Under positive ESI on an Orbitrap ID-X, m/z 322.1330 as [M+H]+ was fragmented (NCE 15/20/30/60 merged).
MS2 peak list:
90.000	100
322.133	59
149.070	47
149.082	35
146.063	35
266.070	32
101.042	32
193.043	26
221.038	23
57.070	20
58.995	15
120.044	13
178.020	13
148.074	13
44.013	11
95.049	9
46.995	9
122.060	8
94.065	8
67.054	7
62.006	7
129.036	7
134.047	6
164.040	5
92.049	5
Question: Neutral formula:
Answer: C14H19N5O2S
Question: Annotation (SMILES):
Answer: COc1ccccc1-n1nnnc1SCC(=O)NC(C)(C)C
